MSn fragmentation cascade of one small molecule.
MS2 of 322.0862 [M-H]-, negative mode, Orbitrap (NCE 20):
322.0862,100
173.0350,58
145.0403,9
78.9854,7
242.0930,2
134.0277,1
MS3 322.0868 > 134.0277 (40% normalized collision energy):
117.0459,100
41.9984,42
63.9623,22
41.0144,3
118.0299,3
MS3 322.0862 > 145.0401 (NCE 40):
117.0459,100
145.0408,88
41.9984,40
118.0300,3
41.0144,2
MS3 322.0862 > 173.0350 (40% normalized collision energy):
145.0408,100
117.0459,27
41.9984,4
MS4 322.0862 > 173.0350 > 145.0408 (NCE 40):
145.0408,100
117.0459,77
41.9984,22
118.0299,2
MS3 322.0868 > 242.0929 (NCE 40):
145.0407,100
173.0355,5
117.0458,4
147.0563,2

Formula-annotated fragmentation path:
C14H16N3O4S- -(C10H8N2O2)-> C4H8NO2S-
C14H16N3O4S- -(C6H11NO3S)-> C8H5N2O-
C14H16N3O4S- -(C5H11NO2S)-> C9H5N2O2- -(CO)-> C8H5N2O-
C14H16N3O4S- -(CH4O2S)-> C13H12N3O2-
{"formula": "C14H17N3O4S", "smiles": "CS(=O)(=O)C1CCN(C(=O)Cn2c(=O)[nH]c3ccccc32)C1"}
